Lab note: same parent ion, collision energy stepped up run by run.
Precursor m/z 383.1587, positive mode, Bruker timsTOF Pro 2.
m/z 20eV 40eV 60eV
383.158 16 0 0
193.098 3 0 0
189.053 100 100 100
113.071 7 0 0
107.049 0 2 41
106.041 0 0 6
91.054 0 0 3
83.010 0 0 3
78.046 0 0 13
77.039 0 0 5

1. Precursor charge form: [M+H]+
2. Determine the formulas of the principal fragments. 189.053 C9H8F3O+; 107.049 C7H7O+; 78.046 C6H6+
3. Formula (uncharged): C19H21F3N2O3
4. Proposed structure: c1(CN2CCN(C(=O)c3occc3C)CC2)ccc(OCC(F)(F)F)cc1
5. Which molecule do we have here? 1-(3-methylfuran-2-carbonyl)-4-{[4-(2,2,2-trifluoroethoxy)phenyl]methyl}piperazine
